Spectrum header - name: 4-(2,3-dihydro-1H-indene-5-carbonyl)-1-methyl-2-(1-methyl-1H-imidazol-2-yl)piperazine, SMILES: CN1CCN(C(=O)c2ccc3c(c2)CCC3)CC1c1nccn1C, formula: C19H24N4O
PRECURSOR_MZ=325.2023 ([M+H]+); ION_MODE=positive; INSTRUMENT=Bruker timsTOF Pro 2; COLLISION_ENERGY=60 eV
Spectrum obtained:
# above 30% of base peak
115.0546 [C9H7+] 117.0704 [C9H9+] 145.0653 [C10H9O+]
# 5-30%
77.0390 [C6H5+] 83.0608 [C4H7N2+] 91.0546 [C7H7+] 105.0703 [C8H9+] 213.1391 [C14H17N2+]
Ion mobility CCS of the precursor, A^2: 180.4
